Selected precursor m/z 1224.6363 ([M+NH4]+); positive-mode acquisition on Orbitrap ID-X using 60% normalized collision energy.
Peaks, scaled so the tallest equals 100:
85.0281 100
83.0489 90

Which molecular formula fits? C58H94O26. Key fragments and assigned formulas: 85.0281 C4H5O2+, 83.0489 C5H7O+. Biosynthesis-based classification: Terpenoids / Steroids / Pregnane steroids. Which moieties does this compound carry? ester; alcohol; methoxy; glycoside; steroid-type tetracycle. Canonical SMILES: CC=C(C)C(=O)OC1C(C)OC(OC2C(C)OC(OC3CCC4(C)C(=CCC5C4CCC4(C)C(C(C)OC6OC(COC7OC(COC8OC(CO)C(O)C(O)C8O)C(O)C(O)C7O)C(O)C(O)C6O)CCC54O)C3)CC2OC)C(O)C1OC. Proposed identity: Hoodigoside L. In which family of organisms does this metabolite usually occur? Apocynaceae.
